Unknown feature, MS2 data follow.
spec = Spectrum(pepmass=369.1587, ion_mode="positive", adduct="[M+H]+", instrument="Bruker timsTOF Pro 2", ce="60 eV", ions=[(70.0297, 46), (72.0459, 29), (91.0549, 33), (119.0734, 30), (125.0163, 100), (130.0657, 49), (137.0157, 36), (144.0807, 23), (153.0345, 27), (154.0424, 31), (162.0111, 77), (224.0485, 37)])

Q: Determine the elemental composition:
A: C18H25ClN2O4
Q: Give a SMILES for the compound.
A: CC(C)CC(CNC(=O)N1CCOC(c2cccc(Cl)c2)C1)C(=O)O
Q: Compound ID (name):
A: 2-({[2-(3-chlorophenyl)morpholine-4-carbonyl]amino}methyl)-4-methylpentanoic acid
